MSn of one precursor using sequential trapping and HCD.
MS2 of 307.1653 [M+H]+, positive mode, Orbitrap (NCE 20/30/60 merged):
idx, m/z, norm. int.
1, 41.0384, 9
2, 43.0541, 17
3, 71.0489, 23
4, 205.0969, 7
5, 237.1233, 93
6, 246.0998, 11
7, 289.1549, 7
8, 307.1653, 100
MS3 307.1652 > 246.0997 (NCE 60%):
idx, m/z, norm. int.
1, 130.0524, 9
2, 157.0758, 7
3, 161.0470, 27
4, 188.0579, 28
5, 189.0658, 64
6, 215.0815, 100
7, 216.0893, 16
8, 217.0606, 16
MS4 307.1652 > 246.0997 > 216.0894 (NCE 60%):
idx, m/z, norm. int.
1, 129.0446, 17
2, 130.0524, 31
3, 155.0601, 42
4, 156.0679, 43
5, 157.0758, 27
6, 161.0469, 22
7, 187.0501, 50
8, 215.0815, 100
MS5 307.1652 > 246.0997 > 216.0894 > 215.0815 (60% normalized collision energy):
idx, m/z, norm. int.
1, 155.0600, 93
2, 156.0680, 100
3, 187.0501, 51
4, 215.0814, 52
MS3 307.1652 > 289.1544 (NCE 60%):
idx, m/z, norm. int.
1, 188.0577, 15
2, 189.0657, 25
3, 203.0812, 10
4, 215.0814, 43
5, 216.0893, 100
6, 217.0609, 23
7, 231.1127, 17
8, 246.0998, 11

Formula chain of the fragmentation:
C16H23N2O4+ -(C3H9O)-> C13H14N2O3+ -(CH2O)-> C12H12N2O2+ -(H)-> C12H11N2O2+
C16H23N2O4+ -(H2O)-> C16H21N2O3+
Which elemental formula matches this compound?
C16H22N2O4
Structure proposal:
CCCC(=O)Nc1cc(C(=O)OC)ccc1N1CCOCC1
